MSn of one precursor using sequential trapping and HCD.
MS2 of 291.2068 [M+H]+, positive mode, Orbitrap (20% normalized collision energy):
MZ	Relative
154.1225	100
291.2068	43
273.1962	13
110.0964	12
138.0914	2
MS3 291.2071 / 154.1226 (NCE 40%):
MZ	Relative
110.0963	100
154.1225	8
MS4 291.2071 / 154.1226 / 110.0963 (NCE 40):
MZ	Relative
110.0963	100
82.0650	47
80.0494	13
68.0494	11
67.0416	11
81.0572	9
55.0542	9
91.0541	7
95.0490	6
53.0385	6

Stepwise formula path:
C17H27N2O2+, minus C8H11NO gives C9H16NO+, minus C2H4O gives C7H12N+
Formula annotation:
C17H26N2O2
Can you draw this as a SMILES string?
CCc1ccc(O)c(NC(=O)CC(C)C2CCCNC2)c1
